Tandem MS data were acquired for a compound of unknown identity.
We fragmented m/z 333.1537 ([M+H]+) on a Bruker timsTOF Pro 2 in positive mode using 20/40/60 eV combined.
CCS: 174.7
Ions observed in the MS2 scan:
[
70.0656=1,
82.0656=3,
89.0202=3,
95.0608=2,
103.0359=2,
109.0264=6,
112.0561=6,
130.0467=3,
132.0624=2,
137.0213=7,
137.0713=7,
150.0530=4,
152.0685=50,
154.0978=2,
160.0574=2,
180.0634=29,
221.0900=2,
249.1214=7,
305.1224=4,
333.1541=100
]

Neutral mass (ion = [M+H]+): 333.1537 - 1.0073 = 332.1464 Da.
51 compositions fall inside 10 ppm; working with C14H19F3N4O2 (+1.2 ppm; RDBE 6).
Can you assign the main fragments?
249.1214 C11H16F3N2O+, loss of C3H4N2O
180.0634 C7H9F3NO+, loss of C7H11N3O
152.0685 C6H9F3N+, loss of C8H11N3O2
137.0713 C7H9N2O+, loss of C7H11F3N2O
137.0213 C5H4F3O+, loss of C9H16N4O
112.0561 C6H7FN+, loss of C8H13F2N3O2
109.0264 C4H4F3+, loss of C10H16N4O2
Fragments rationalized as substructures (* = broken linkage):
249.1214 *C1(NC(=O)C2CN(C)CC2C(F)(F)F)CCC1
180.0634 *C(=O)C1CN(C)CC1C(F)(F)F
152.0685 *C1CN(C)CC1C(F)(F)F
137.0713 *C1(c2noc(C)n2)CCC1
Answer: C14H19F3N4O2, c1(C)nc(C2(NC(=O)C3CN(C)CC3C(F)(F)F)CCC2)no1
